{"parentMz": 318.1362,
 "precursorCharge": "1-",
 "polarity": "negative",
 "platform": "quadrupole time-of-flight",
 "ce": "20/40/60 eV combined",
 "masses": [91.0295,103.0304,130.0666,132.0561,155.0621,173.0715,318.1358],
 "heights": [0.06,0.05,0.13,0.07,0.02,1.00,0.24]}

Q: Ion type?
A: [M-H]-
Q: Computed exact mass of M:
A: 319.1433
Q: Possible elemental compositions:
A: C18H17N5O (+0.5 ppm), C13H17F4N5 (+4.6 ppm), C17H21NO5 (+4.7 ppm); 32 CHNOPSFCl formulas within 10 ppm
Q: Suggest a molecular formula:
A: C18H17N5O
Q: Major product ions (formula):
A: 173.0715 C10H9N2O-; 132.0561 C7H6N3-; 130.0666 C9H8N-
Q: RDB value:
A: 13
Q: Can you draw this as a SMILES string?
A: Cc1ccc2cc(C(=O)NCCc3nnc4ccccn34)[nH]c2c1
